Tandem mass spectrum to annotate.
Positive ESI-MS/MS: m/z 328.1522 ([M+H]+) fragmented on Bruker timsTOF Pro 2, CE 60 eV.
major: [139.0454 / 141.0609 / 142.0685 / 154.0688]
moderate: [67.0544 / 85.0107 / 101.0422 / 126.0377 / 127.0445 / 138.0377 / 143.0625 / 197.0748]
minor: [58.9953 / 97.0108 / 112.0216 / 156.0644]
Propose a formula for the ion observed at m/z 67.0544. C5H7+
Which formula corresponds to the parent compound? C15H25N3OS2
What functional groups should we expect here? urea; thioether; thiazole
Propose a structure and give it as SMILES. CCc1nc(CCNC(=O)NC2CCC(SC)C2)sc1C
What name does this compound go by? 3-[2-(4-ethyl-5-methyl-1,3-thiazol-2-yl)ethyl]-1-[3-(methylsulfanyl)cyclopentyl]urea
